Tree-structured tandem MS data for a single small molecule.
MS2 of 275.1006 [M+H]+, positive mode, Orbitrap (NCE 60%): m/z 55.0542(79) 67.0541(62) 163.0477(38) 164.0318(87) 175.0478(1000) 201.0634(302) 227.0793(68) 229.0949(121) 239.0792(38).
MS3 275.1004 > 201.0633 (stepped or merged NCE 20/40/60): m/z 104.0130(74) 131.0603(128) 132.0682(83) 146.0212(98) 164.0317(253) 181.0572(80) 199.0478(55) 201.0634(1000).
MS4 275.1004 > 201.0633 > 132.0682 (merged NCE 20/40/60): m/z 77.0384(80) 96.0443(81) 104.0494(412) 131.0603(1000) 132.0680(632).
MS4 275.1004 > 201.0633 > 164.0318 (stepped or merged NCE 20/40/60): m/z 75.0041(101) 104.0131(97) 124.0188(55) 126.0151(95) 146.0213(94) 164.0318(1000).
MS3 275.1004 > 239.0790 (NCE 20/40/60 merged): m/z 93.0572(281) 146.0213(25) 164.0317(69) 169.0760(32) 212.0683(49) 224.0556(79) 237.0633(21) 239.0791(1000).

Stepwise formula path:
C12H14F3N2O2+ -(C3H6O2)-> C9H8F3N2+ -(CF3)-> C8H8N2+
C12H14F3N2O2+ -(C3H6O2)-> C9H8F3N2+ -(FH4N)-> C9H4F2N+
C12H14F3N2O2+ -(H4O2)-> C12H10F3N2+
Q: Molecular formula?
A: C12H13F3N2O2
Q: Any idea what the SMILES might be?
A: O=C(O)C1CCN(c2ccc(C(F)(F)F)cn2)CC1
